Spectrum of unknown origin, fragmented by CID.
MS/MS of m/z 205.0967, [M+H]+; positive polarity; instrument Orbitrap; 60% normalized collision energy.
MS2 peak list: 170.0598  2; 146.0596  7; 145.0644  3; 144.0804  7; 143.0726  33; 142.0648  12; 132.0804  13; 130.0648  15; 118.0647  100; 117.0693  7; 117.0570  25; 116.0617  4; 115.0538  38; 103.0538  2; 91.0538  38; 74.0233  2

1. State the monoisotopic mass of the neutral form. 204.0899
2. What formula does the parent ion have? C11H13N2O2+
3. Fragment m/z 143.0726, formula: C10H9N+
4. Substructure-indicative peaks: 130.0648 = indolylmethyl (quinolinium)
5. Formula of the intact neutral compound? C11H12N2O2
6. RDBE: 7
7. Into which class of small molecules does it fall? Indolyl carboxylic acids and derivatives
8. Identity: D-Tryptophan
9. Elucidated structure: NC(Cc1c[nH]c2ccccc12)C(=O)O
10. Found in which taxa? Atractylodes lancea, Solanum lycopersicum, Caenorhabditis elegans, among others
